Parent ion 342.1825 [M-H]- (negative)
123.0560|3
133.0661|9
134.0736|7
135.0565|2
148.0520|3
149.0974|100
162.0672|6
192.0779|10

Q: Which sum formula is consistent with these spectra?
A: C19H25N3O3
Q: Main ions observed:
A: 192.0779 C9H10N3O2-; 149.0974 C10H13O-; 133.0661 C9H9O-
Q: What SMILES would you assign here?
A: Cc1n[nH]c(=O)c(C(=O)NCCOc2cccc(C(C)(C)C)c2)c1C
Q: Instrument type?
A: Bruker timsTOF Pro 2
Q: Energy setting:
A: 40 eV
Q: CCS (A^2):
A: 190.0
